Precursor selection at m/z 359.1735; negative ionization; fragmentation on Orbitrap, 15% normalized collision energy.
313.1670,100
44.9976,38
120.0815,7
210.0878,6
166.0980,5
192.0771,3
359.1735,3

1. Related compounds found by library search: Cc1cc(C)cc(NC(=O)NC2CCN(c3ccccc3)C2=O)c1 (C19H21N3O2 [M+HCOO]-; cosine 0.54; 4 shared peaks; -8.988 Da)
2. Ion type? [M+HCOO]-
3. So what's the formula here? C17H22N4O2
4. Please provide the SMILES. Cc1ccc(NC(=O)Nc2cnn(C3CCOCC3)c2)cc1C
